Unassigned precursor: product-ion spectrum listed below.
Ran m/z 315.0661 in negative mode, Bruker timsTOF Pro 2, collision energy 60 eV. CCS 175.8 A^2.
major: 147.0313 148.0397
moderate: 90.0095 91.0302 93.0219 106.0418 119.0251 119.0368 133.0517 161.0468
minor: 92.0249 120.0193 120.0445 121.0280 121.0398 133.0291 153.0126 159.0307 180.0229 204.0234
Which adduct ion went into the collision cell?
[M-H]-
Key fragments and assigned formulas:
180.0229 C9H7ClNO-, 161.0468 C7H5N4O-, 147.0313 C6H3N4O-, 133.0517 C6H5N4-, 119.0368 C5H3N4-, 119.0251 C6H3N2O-, 106.0418 C5H4N3-, 90.0095 C4N3-
Precursor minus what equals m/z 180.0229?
C6H5N3O
What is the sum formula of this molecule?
C15H13ClN4O2
Rings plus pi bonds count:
11
Identify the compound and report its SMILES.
Cc1noc2ncnc(NCc3cc(Cl)cc4c3OCC4)c12
